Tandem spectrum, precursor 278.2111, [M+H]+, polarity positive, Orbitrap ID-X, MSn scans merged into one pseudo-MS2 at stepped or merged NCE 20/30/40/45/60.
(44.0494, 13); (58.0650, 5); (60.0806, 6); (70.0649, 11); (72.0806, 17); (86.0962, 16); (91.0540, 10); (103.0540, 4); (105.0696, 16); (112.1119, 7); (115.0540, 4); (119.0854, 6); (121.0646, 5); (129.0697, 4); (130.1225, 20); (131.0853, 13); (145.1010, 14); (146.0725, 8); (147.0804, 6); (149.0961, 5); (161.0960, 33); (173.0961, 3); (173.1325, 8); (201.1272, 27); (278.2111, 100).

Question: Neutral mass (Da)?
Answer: 277.2042
Question: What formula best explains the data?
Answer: C17H27NO2
Question: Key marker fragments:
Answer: 91.0540 = benzyl/tropylium
Question: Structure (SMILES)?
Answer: Cc1ccc(OCC(O)C(C)NC(C)C)c2c1CCC2
Question: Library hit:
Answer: Zenidolol
